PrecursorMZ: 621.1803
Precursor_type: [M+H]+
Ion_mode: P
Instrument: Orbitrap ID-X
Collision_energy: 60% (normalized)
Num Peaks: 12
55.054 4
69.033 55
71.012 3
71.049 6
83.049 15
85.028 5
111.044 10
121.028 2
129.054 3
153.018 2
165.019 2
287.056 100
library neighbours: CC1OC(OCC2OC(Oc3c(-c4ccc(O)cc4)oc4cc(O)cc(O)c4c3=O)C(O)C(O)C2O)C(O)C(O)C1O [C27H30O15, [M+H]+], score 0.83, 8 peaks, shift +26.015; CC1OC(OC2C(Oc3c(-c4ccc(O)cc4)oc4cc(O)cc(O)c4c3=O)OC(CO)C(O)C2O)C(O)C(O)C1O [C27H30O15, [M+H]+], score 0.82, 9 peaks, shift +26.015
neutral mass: 620.1741
formula: C29H32O15
precursor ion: C29H33O15+
fragments: 287.056 C15H11O6+, 111.044 C6H7O2+, 83.049 C5H7O+, 71.049 C4H7O+, 69.033 C4H5O+
diagnostic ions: 153.018 = flavonoid A-ring RDA ion (1,3A+)
rdbe: 14
class: Phenylpropanoids and polyketides > Flavonoids > Flavonoid glycosides
np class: Shikimates and Phenylpropanoids > Flavonoids
groups: ester, phenol, alcohol, glycoside, benzene ring
smiles: CC(=O)OC1C(C)OC(Oc2c(-c3ccc(O)cc3)oc3cc(OC4OC(C)C(O)C(O)C4O)cc(O)c3c2=O)C(O)C1O
reported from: Epimedium sutchuenense, Dryopteris crassirhizoma
